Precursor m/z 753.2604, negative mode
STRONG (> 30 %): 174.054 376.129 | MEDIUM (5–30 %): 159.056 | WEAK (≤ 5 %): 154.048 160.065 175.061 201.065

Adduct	[2M-H]-
Formula	C19H18F3N3O2
Rdbe	11
Smiles	Cc1[nH]c(=O)c(C#N)c(C)c1CCC(=O)N(CC(F)F)c1ccccc1F
Instrument	Bruker timsTOF Pro 2
Collision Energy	60 eV
Ccs	250.2
